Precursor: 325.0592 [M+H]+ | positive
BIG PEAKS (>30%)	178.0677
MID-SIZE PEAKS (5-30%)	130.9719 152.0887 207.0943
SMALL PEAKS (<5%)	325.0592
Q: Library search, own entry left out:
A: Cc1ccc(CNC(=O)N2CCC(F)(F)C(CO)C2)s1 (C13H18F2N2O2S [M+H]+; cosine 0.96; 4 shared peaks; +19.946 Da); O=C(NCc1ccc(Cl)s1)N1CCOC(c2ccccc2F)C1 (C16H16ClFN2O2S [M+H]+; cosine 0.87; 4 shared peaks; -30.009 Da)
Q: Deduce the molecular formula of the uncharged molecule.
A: C12H15ClF2N2O2S
Q: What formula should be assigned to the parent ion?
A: C12H16ClF2N2O2S+
Q: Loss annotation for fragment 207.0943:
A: C4H3ClS
Q: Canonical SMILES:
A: O=C(NCc1ccc(Cl)s1)N1CCC(F)(F)C(CO)C1
Q: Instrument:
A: Bruker timsTOF Pro 2
Q: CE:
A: 20 eV
Q: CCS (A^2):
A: 168.3
